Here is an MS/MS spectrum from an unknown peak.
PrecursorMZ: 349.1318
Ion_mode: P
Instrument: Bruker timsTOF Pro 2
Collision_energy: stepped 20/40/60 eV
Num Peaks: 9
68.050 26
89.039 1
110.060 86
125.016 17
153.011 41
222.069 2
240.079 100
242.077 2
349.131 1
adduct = [M+H]+
formula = C18H21ClN2O3
groups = amide, benzene ring, pyrrolidine, aryl chloride
name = 4-({[1-(3-chloro-2-methylbenzoyl)pyrrolidin-3-yl]oxy}methyl)-3,5-dimethyl-1,2-oxazole
smiles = Cc1noc(C)c1COC1CCN(C(=O)c2cccc(Cl)c2C)C1
